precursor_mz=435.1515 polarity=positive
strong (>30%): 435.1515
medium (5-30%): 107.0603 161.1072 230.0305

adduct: [M+H]+
candidate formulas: C20H26N4O3S2 (-0.9 ppm), C13H23FN10O2S2 (+2.6 ppm), C13H24F2N4O10 (-4.2 ppm); 114 CHNOPSFCl formulas within 5 ppm
formula: C20H26N4O3S2
smiles: O=C(NC1CCN(c2ccccn2)CC1)C1CCCCN1S(=O)(=O)c1cccs1
instrument: Orbitrap ID-X
collision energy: 20% (normalized)
